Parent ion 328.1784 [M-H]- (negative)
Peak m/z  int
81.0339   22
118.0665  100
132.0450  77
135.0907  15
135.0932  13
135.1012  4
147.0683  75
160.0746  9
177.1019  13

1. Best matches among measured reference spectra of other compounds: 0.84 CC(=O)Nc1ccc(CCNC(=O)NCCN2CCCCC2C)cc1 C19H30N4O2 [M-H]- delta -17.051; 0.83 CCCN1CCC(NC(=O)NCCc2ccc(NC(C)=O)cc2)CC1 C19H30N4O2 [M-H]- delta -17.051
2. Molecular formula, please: C17H23N5O2
3. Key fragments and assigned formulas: 177.1019 C10H13N2O-, 147.0683 C7H7N4-, 135.0932 C8H11N2-, 132.0450 C8H6NO-, 118.0665 C8H8N-
4. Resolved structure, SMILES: CC(=O)Nc1ccc(CCNC(=O)Nc2cnn(C(C)C)c2)cc1
5. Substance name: N-{4-[2-({[1-(propan-2-yl)-1H-pyrazol-4-yl]carbamoyl}amino)ethyl]phenyl}acetamide
6. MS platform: Bruker timsTOF Pro 2
7. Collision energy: 60 eV
8. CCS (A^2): 174.6
